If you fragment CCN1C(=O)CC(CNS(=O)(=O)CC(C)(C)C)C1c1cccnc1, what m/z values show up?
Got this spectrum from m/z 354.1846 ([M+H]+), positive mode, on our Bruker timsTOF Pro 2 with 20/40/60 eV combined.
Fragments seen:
# dominant [over 30%]
191.119 [C11H15N2O+], 354.185 [C17H28N3O3S+]
# intermediate [5 to 30%]
118.065 [C8H8N+], 120.081 [C8H10N+], 132.080 [C9H10N+], 146.060 [C9H8NO+], 189.103 [C11H13N2O+], 220.145 [C12H18N3O+]
CCS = 188.8
